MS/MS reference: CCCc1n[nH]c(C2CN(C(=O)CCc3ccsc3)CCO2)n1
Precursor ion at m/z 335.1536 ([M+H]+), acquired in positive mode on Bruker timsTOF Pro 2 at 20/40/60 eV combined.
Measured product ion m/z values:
strong (>30%): 97.0112 197.1405 335.1542
medium (5-30%): 111.0273 126.1032 154.0983 182.0640 224.0739 264.1175
weak (<5%): 72.0444 86.0603 97.0643 99.0069 112.0876 138.1034 179.1294
Ion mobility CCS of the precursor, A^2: 172.1
